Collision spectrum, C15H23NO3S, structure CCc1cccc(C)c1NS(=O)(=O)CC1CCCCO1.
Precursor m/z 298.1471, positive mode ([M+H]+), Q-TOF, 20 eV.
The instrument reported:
strong, over 30%: m/z 135.1044 [C9H13N+] 198.0588 [C9H12NO2S+]
medium, 5 to 30%: m/z 134.0967 [C9H12N+] 150.0917 182.0633 [C9H12NOS+] 234.1854 298.1474 [C15H24NO3S+]
weak, up to 5%: m/z 81.0697 [C6H9+] 120.0806 [C8H10N+] 148.1119 200.0548 [C12H10NS+] 200.0737 [C9H14NO2S+]
CCS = 171.7
